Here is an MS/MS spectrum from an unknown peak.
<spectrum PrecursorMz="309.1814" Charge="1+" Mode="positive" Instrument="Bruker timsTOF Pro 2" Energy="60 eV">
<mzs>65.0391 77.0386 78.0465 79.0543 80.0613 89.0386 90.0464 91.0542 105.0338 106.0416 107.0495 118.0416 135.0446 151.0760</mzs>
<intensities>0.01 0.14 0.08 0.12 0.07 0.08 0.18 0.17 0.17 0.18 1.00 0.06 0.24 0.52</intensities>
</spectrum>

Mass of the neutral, [M+H]+ basis: 309.1814 - 1.0073 = 308.1741 Da
At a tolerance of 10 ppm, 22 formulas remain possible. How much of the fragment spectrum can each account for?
C16H24N2O4 +1.7 ppm, 98%
C17H20N6 -2.7 ppm, 26%
C19H23F3 -3.4 ppm, 26%
C14H21FN6O -6.4 ppm, 72%
C16H25ClN4 -8.6 ppm, 26%
Most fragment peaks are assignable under C16H24N2O4, so it is kept (+1.7 ppm, RDBE 6).
Consistent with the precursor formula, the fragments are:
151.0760 C9H11O2+, loss of C7H14N2O2
135.0446 C8H7O2+, loss of C8H18N2O2
107.0495 C7H7O+, loss of C9H18N2O3; hydroxybenzyl
106.0416 C7H6O+, loss of C9H19N2O3
105.0338 C7H5O+, loss of C9H20N2O3
91.0542 C7H7+, loss of C9H18N2O4; benzyl/tropylium
90.0464 C7H6+, loss of C9H19N2O4
Assign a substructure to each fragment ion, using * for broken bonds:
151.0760 *Cc1ccc(OC)c(OC)c1
135.0446 *c1ccc(OC)c(OC)c1
In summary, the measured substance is COc1ccc(CN2CCN(CCC(=O)O)CC2)cc1OC, of composition C16H24N2O4.
